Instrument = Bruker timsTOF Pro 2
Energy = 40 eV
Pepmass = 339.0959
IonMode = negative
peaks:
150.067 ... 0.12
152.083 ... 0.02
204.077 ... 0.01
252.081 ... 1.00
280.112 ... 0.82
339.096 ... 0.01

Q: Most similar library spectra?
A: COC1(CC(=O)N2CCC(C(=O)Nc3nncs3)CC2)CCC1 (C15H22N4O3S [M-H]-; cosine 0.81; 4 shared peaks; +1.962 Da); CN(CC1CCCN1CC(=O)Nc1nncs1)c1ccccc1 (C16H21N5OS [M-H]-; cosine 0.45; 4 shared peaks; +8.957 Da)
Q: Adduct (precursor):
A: [M-H]-
Q: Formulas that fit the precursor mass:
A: C13H19ClF6O (+0.9 ppm), C14H20N4O2S2 (+1.2 ppm), C19H14F2N2O2 (+2.5 ppm), C9H12F4N8O2 (+3.7 ppm), C12H11F3N8O (+7.0 ppm); 88 CHNOPSFCl formulas within 10 ppm
Q: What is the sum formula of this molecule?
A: C14H20N4O2S2
Q: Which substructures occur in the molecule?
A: amide, thioether, piperidine
Q: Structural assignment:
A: CSC1(C(=O)N2CCC(C(=O)Nc3nncs3)CC2)CCC1
